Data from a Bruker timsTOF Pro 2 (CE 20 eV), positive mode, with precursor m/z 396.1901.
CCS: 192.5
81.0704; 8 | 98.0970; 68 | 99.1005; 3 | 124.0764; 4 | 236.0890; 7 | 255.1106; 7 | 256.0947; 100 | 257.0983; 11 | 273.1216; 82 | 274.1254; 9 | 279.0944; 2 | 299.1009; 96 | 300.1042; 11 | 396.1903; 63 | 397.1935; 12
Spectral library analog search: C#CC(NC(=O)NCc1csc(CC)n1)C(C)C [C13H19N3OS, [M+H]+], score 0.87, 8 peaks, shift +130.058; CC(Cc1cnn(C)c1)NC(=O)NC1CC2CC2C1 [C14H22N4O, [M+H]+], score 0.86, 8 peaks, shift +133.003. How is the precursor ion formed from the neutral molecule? [M+H]+. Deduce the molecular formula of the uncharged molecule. C20H24F3N3O2. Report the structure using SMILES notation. CC12CC(CN1C(=O)NC(CN1CCCC1=O)c1cccc(C(F)(F)F)c1)C2.
